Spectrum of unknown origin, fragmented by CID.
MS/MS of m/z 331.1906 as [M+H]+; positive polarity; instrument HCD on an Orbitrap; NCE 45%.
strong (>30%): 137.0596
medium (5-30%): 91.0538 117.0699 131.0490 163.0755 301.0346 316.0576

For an [M+H]+ ion, the uncharged species has mass 331.1906 - 1.0073 = 330.1833 Da.
The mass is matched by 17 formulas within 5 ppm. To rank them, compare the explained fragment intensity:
C20H26O4 +0.6 ppm, 70%
C13H26N6O2S -1.4 ppm, 57%
C14H27N4O3P +3.8 ppm, 57%
C17H27FO5 -2.8 ppm, 45%
C15H27ClN4O2 +3.2 ppm, 45%
Top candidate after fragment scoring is C20H26O4 at +0.6 ppm with RDBE 8.
Major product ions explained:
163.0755 C10H11O2+, loss of C10H16O2
137.0596 C8H9O2+, loss of C12H18O2
131.0490 C9H7O+, loss of C11H20O3
117.0699 C9H9+, loss of C11H18O4
91.0538 C7H7+, loss of C13H20O4; benzyl/tropylium
What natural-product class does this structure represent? Shikimates and Phenylpropanoids; Diarylheptanoids
Taxa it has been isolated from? Alpinia officinarum
Solution: 1-(4-hydroxy-3-methoxyphenyl)-7-phenylheptane-3,5-diol (C20H26O4), SMILES c1(CCC(O)CC(O)CCc2ccccc2)ccc(O)c(OC)c1.
